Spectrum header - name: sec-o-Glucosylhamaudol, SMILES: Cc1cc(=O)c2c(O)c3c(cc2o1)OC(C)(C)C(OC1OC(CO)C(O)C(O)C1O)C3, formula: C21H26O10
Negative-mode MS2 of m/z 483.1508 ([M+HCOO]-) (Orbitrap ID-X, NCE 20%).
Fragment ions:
Product m/z | 44.998 | 59.013 | 71.013 | 89.024 | 101.024 | 113.024 | 119.034 | 143.034 | 161.045 | 179.055 | 257.081 | 437.145
abundance | 0.42 | 0.50 | 0.35 | 1.00 | 0.36 | 0.29 | 0.43 | 0.22 | 0.17 | 0.55 | 0.92 | 0.23
annotation | CHO2- | C2H3O2- | C3H3O2- | C3H5O3- | C4H5O3- | C5H5O3- | C4H7O4- | C6H7O4- | C6H9O5- | C6H11O6- | C15H13O4- | C21H25O10-
